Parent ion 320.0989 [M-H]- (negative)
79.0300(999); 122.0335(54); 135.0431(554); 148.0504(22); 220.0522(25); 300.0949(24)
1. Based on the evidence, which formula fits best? C14H16FN5OS
2. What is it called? N-{[(2S,4S)-4-fluoro-1-[(1,3-thiazol-2-yl)methyl]pyrrolidin-2-yl]methyl}pyridazine-4-carboxamide
3. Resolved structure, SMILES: O=C(NCC1CC(F)CN1Cc1nccs1)c1ccnnc1
4. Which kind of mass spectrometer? Bruker timsTOF Pro 2
5. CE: 40 eV
6. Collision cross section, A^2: 175.1
